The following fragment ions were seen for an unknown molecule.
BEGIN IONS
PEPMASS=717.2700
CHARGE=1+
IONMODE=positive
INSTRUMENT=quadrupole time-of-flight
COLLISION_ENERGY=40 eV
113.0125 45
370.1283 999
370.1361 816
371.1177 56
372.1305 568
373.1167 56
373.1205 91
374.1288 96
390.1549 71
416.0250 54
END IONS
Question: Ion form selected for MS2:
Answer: [2M+Na]+
Question: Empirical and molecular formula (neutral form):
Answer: C18H22ClN3O2
Question: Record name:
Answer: N-(1-{[5-(2-chlorophenyl)-1,3-oxazol-2-yl]methyl}piperidin-4-yl)-N-methylacetamide
Question: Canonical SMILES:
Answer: CC(=O)N(C)C1CCN(Cc2ncc(-c3ccccc3Cl)o2)CC1
